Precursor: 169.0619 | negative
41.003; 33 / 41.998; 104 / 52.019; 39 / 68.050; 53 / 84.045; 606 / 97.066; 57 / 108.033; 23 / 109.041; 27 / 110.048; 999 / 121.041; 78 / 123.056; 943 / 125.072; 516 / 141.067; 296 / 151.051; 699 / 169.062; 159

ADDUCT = [M-H]-
CANDIDATE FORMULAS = C7H10N2O3 (+0.2 ppm), C5H12F2N2S (+1.5 ppm)
FORMULA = C7H10N2O3
FRAGMENTS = 151.051 C7H7N2O2-, 141.067 C6H9N2O2-, 125.072 C6H9N2O-, 123.056 C6H7N2O-, 121.041 C6H5N2O-, 110.048 C5H6N2O-, 84.045 C4H6NO-, 41.998 CNO-
NEUTRAL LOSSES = H2O (water) to 151.051; CO (carbon monoxide) to 141.067; CO2 (carbon dioxide) to 125.072; CH2O2 (formic acid (or H2O + CO)) to 123.056
DIAGNOSTIC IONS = 41.998 = cyanate
GROUPS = carboxylic acid; lactam
SMILES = CC1=NN(C)C(=O)C1CC(=O)O
INSTRUMENT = Orbitrap ID-X
COLLISION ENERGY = NCE 30
